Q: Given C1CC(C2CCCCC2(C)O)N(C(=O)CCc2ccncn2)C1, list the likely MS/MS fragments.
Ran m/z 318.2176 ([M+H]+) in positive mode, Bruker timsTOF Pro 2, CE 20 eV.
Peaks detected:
• (135.056 100)
• (149.133 3)
• (166.159 8)
• (184.170 6)
• (300.208 70)
• (318.218 3)
CCS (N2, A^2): 177.6
